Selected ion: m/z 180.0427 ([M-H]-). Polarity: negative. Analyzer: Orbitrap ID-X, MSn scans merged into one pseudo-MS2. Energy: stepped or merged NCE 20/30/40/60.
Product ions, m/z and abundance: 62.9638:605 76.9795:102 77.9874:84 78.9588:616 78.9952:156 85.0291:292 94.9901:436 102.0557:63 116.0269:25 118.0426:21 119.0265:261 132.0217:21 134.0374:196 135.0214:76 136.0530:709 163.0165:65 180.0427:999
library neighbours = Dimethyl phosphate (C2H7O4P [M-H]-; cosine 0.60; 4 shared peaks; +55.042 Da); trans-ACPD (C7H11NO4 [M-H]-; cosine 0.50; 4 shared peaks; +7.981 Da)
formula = C5H12NO4P
precursor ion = C5H11NO4P-
np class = Amino acids and Peptides; Small peptides; Aminoacids
smiles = CP(=O)(O)CCC(N)C(=O)O
name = Phosphinothricin
main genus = Streptomyces
